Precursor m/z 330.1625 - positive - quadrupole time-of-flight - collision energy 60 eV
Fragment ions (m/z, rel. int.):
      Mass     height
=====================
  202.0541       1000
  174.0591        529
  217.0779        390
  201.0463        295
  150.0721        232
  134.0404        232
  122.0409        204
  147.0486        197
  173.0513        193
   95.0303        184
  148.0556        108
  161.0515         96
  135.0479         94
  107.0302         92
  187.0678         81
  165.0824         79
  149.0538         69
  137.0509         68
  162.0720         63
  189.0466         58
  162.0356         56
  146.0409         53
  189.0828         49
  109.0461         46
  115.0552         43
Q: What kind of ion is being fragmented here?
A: [M+H]+
Q: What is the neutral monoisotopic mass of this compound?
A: 329.1540
Q: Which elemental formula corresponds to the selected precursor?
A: C18H21FN3O2+
Q: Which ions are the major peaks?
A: 217.0779 C12H10FN2O+, 202.0541 C11H7FN2O+, 174.0591 C10H7FN2+
Q: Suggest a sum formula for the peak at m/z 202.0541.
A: C11H7FN2O+
Q: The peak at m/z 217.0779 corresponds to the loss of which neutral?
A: C6H11NO
Q: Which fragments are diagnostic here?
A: 109.0461 = fluorobenzyl
Q: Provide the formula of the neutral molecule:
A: C18H20FN3O2
Q: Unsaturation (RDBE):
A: 10
Q: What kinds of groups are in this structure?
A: amide; alcohol; benzene ring; pyrrolidine; pyrazole; aryl fluoride
Q: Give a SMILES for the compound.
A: n1cc(C(=O)N2CC(O)C3(CC3)C2)c(CC)n1-c1ccc(F)cc1
Q: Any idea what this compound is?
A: 5-[5-ethyl-1-(4-fluorophenyl)-1H-pyrazole-4-carbonyl]-5-azaspiro[2.4]heptan-7-ol
